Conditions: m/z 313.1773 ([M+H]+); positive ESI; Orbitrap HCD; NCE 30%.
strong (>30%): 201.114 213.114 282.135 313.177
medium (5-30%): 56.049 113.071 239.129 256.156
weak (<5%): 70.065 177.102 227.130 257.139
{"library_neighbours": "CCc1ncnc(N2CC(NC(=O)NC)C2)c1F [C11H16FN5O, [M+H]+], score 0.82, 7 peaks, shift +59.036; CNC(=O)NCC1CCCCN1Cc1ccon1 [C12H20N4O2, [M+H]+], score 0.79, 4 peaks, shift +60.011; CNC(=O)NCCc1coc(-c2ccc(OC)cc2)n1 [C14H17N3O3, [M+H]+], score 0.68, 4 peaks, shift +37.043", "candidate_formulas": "C8H22ClFN10 (-0.4 ppm), C13H29O6P (-0.5 ppm), C16H20N6O (+0.5 ppm), C12H25FN2O6 (+1.1 ppm), C11H20F4N6 (+4.7 ppm); 16 CHNOPSFCl formulas within 5 ppm", "formula": "C16H20N6O", "groups": "urea; pyridine; pyrimidine", "smiles": "CNC(=O)NC1CN(c2nc(-c3ccncc3)nc(C)c2C)C1", "name": "1-{1-[5,6-dimethyl-2-(pyridin-4-yl)pyrimidin-4-yl]azetidin-3-yl}-3-methylurea"}
